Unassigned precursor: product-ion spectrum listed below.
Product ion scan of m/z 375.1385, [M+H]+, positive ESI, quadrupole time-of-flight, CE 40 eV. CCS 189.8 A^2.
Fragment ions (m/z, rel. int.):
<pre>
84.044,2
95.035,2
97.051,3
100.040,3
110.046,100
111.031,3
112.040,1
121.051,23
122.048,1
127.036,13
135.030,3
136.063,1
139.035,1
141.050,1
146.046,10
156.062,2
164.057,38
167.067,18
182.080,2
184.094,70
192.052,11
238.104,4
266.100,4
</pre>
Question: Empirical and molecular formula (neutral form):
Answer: C17H16F2N6O2
Question: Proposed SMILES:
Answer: C(=O)(CCc1nc(-c2nnc[nH]2)no1)N1CCC(c2c(F)cccc2F)C1
